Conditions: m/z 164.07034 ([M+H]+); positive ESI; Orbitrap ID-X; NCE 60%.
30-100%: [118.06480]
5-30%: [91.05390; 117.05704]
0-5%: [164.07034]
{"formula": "C9H9NO2", "smiles": "O=C(O)C1Cc2cccnc2C1"}
